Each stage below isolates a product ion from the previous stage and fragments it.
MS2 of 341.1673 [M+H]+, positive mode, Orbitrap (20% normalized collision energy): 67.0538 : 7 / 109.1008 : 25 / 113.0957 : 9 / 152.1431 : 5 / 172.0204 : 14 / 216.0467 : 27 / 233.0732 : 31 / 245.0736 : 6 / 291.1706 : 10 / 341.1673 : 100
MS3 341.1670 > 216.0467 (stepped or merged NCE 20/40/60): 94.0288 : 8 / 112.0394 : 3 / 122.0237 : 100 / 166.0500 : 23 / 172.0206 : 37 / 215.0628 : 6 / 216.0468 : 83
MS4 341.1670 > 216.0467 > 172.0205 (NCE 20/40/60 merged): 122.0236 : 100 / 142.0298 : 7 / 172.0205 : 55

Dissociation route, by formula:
C17H23F2N2O3+ -(C8H15N)-> C9H8F2NO3+ -(C2H4O)-> C7H4F2NO2+
Elemental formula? C17H22F2N2O3. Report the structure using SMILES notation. O=C(c1ccc(OC(F)F)nc1)N1CCOC2(CCCCCC2)C1.
